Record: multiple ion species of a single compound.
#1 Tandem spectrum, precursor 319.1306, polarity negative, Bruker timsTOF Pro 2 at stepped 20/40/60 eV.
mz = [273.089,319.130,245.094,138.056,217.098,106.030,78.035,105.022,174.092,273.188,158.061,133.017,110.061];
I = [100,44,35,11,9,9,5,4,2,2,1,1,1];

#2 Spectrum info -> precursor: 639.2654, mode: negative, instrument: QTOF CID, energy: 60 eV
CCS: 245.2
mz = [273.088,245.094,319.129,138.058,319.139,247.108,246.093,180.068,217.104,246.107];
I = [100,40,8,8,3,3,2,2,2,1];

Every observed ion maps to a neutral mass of 320.1379 from 319.1306 as [M-H]-, 320.1363 from 639.2654 as [2M-H]-.
Formula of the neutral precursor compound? C16H20N2O5. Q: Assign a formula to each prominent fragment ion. from the [M-H]- precursor, 273.089 C14H13N2O4-, 245.094 C13H13N2O3-, 217.098 C12H13N2O2-, 138.056 C7H8NO2-, 106.030 C6H4NO-. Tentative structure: CCOC(=O)c1cc(NC(=O)C2CCCCC(=O)N2)ccc1O.
